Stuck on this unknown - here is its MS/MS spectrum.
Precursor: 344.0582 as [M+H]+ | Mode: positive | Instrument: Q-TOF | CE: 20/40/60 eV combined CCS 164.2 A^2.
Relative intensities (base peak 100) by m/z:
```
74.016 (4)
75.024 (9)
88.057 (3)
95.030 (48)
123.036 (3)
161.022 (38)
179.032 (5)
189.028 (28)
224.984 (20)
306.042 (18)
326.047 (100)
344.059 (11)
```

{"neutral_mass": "343.0501", "precursor_ion": "C12H14F4NO4S+", "fragments": "326.047 C12H12F4NO3S+; 88.057 C4H7FN+", "neutral_losses": "H2O (water) to 326.047", "formula": "C12H13F4NO4S", "rdbe": "5", "groups": "alcohol, sulfonamide, benzene ring, pyrrolidine, trifluoromethyl", "smiles": "O=S(=O)(c1cccc(OC(F)(F)F)c1)N1CC(F)CC1CO", "name": "[(2S,4S)-4-fluoro-1-[3-(trifluoromethoxy)benzenesulfonyl]pyrrolidin-2-yl]methanol"}
